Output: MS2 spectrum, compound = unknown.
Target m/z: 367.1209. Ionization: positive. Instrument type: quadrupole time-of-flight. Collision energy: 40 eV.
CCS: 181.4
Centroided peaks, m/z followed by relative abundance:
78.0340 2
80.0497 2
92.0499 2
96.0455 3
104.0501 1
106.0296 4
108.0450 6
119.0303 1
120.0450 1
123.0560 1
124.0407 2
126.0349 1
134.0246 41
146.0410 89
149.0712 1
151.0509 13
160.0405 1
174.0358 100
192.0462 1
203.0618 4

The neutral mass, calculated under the [M+H]+ assumption, is 367.1209 - 1.0073 = 366.1136 Da.
Taking C19H15FN4O3 from the 120 candidates at 10 ppm (+2.2 ppm error, RDBE 14).
So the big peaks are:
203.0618 C11H8FN2O+, loss of C8H8N2O2
174.0358 C10H5FNO+, loss of C9H11N3O2
146.0410 C9H5FN+, loss of C10H11N3O3
The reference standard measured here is 5-[2-(6-fluoroquinoline-3-carbonyl)-2-azabicyclo[2.1.1]hexan-5-yl]-1,3-oxazole-4-carboxamide, C19H15FN4O3, C12CC(CN1C(=O)c1cnc3ccc(F)cc3c1)C2c1ocnc1C(N)=O.
